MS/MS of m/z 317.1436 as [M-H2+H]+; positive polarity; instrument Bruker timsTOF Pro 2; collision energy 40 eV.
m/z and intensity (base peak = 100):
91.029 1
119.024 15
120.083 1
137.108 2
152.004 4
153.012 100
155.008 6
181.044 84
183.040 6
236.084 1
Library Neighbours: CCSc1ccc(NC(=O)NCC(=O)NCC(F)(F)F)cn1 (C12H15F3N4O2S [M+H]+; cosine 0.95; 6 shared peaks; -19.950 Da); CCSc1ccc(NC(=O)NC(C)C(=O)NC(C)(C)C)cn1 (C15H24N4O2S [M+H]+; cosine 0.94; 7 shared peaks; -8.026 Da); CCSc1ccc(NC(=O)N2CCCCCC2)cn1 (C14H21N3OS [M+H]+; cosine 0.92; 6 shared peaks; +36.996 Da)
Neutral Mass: 318.1514
Candidate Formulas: C10H21F3N4O4 (+1.5 ppm), C16H22N4OS (+1.7 ppm), C14H27N2O2PS (-3.5 ppm), C10H25Cl2FN6 (+5.6 ppm), C17H23N2O2P (+7.1 ppm); 33 CHNOPSFCl formulas within 10 ppm
Formula: C16H22N4OS
Fragments: 181.044 C8H9N2OS+, 153.012 C6H5N2OS+, 152.004 C6H4N2OS+, 119.024 C6H3N2O+
Smiles: CCSc1ccc(NC(=O)N2CCC(N3CC=CC3)C2)cn1
